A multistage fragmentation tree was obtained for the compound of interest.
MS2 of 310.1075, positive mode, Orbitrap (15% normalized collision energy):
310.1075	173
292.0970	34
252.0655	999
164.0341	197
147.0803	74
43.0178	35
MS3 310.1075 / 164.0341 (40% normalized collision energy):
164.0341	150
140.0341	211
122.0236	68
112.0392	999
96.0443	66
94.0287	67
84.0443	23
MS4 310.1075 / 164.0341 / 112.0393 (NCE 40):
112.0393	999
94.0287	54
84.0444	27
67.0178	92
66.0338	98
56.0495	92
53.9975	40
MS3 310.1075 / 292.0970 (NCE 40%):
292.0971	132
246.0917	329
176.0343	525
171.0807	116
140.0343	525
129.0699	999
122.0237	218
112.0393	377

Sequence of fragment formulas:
C18H16NO4+, minus C10H10O gives C8H6NO3+, minus C3O gives C5H6NO2+
C18H16NO4+, minus H2O gives C18H14NO3+
adduct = [M+H]+
formula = C18H15NO4
smiles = CC(=O)CC(c1ccccc1)c1c(O)c2ncccc2oc1=O
